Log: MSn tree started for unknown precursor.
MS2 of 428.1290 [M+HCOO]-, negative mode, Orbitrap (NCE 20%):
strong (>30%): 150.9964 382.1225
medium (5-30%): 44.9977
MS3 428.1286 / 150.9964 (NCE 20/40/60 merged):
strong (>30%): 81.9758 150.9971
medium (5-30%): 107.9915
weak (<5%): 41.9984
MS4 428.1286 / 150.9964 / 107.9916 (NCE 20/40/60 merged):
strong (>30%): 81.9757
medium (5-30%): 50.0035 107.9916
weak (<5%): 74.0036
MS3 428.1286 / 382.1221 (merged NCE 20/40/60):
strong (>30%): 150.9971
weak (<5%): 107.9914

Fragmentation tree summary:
C21H22N3O5S-, minus C15H19NO4 gives C6H3N2OS-, minus CHNO gives C5H2NS-
C21H22N3O5S-, minus CH2O2 gives C20H20N3O3S-
Give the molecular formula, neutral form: C20H21N3O3S
Structure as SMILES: O=C(NCCn1cnc2ccsc2c1=O)C1(c2ccccc2)CCOCC1
